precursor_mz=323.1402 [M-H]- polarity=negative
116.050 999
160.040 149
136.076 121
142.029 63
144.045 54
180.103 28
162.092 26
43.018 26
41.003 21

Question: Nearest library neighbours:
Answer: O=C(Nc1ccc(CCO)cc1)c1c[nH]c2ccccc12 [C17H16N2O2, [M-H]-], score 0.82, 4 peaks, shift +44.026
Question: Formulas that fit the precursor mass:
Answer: C19H20N2O3 (+0.3 ppm), C11H21F5N2O3 (+0.7 ppm), C9H18F2N8O3 (+1.5 ppm), C13H26Cl2N4O (-2.7 ppm), C13H21N6O2P (+3.4 ppm); 21 CHNOPSFCl formulas within 5 ppm
Question: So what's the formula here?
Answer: C19H20N2O3
Question: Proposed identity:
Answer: dolasetron
Question: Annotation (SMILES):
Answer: O=C(OC1CC2CC3CC(C1)N2CC3=O)c1c[nH]c2ccccc12
Question: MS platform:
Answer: Orbitrap ID-X
Question: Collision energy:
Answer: NCE 60
